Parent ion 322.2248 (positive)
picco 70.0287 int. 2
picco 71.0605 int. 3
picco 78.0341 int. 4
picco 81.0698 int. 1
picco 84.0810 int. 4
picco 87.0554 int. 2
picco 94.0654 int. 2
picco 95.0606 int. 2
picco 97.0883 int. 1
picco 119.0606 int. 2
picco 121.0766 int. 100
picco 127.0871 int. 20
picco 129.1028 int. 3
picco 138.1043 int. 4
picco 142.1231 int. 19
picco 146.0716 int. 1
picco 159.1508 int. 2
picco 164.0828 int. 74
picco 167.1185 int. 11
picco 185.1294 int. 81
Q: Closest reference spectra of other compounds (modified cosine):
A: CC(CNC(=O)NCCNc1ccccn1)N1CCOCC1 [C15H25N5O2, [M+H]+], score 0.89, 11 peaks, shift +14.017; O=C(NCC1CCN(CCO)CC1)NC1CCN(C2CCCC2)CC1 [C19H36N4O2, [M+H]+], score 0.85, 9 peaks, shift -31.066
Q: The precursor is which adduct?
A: [M+H]+
Q: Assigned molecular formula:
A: C16H27N5O2
Q: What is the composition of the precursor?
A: C16H28N5O2+
Q: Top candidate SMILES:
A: CC1CN(CCNC(=O)NCCNc2ccccn2)CC(C)O1
Q: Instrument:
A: Bruker timsTOF Pro 2
Q: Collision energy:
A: 40 eV
Q: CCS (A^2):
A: 180.6
